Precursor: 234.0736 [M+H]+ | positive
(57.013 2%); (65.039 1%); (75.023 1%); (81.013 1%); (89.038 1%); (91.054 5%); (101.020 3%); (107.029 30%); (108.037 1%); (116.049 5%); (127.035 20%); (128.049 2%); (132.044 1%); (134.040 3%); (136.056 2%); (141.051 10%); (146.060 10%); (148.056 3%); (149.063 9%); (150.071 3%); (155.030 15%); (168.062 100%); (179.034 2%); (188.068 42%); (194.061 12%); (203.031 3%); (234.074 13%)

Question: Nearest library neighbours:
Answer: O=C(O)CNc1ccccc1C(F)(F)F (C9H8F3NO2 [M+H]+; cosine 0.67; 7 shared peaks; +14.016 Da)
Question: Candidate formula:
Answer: C10H10F3NO2
Question: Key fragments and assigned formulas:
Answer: 188.068 C9H9F3N+; 168.062 C9H8F2N+; 155.030 C8H5F2O+; 127.035 C7H5F2+; 107.029 C7H4F+
Question: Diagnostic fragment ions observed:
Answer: 91.054 = benzyl/tropylium
Question: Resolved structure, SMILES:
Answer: c1(C(F)(F)F)ccccc1C(NC)C(=O)O
Question: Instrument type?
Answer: Orbitrap ID-X, MSn scans merged into one pseudo-MS2
Question: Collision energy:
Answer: NCE 20/30/40/60 merged
